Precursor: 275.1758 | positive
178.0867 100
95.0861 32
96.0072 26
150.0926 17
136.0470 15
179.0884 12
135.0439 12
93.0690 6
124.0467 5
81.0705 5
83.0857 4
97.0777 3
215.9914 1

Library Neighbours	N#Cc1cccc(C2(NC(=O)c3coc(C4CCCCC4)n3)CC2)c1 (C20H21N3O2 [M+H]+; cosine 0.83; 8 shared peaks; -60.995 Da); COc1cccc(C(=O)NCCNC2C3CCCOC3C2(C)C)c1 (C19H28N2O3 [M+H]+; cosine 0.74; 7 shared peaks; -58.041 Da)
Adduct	[M+H-CH3OH]+
Candidate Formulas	C17H26N2O3 (+1.3 ppm), C14H27FN2O4 (-2.4 ppm), C10H23FN8O2 (+6.3 ppm), C17H26F4 (-7.6 ppm); 14 CHNOPSFCl formulas within 10 ppm
Formula	C17H26N2O3
Precursor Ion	C16H23N2O2+
Fragments	178.0867 C10H12NO2+; 150.0926 C9H12NO+; 135.0439 C8H7O2+; 96.0072 C4H2NO2+; 95.0861 C7H11+; 93.0690 C7H9+; 83.0857 C6H11+; 81.0705 C6H9+
Rdbe	6
Smiles	COC1(C)CCN(C(=O)c2coc(C3CCCCC3)n2)CC1
Instrument	Bruker timsTOF Pro 2
Collision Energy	40 eV
Ccs	169.1
